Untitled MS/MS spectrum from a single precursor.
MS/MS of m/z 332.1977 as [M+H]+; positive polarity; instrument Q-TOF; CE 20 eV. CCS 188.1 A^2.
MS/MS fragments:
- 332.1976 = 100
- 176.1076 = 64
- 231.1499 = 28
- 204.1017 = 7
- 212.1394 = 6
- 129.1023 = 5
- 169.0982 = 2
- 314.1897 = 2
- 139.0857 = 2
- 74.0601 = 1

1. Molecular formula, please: C18H25N3O3
2. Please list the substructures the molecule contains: amide, lactam, tertiary amine, benzene ring, morpholine
3. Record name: N-(2-oxoazepan-3-yl)-2-(2-phenylmorpholin-4-yl)acetamide
4. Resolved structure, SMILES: O=C(CN1CCOC(c2ccccc2)C1)NC1CCCCNC1=O
